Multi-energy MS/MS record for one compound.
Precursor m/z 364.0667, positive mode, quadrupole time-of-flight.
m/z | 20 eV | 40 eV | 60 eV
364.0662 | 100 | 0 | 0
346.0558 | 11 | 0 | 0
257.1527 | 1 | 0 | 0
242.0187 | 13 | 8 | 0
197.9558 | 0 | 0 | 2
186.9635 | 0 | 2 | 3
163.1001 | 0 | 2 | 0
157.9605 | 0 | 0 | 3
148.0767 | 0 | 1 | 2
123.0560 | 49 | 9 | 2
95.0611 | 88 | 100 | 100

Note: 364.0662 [C16H19BrN3O2+] is the top peak at low CE, replaced by 95.0611 [C5H7N2+] once the energy is high.
Q: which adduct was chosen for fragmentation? [M+H]+
Dominant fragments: 346.0558 C16H17BrN3O+, 242.0187 C10H13BrNO+, 123.0560 C6H7N2O+, 95.0611 C5H7N2+
Which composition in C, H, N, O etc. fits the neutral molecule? C16H18BrN3O2
Please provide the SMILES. c1(Br)ccc2c(c1)OC(C)(C)CN2C(=O)Cc1ccn(C)n1
